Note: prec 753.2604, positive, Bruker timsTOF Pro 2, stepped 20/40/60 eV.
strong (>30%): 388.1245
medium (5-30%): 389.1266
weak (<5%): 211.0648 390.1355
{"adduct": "[2M+Na]+", "formula": "C18H18F3N3O2", "smiles": "CN(C(=O)c1ccc(=O)n(-c2ccccc2F)n1)C1CCC(F)(F)CC1", "name": "N-(4,4-difluorocyclohexyl)-1-(2-fluorophenyl)-N-methyl-6-oxo-1,6-dihydropyridazine-3-carboxamide"}
